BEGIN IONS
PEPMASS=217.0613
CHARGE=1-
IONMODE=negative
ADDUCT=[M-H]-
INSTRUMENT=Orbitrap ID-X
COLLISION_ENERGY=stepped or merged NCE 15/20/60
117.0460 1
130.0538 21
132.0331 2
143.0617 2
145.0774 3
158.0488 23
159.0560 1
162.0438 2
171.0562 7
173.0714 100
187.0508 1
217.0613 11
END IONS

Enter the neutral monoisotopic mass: 218.0691
Parent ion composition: C11H9N2O3-
Assigned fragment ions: 171.0562 C10H7N2O-, 158.0488 C9H6N2O-, 130.0538 C8H6N2-
The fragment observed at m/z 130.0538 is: C8H6N2-
List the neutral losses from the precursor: CH2O2 (formic acid (or H2O + CO)) to 171.0562
Assigned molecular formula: C11H10N2O3
Index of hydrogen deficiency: 8
Present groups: carboxylic acid; benzene ring
What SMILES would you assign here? O=C(O)CCc1nc2ccccc2[nH]c1=O
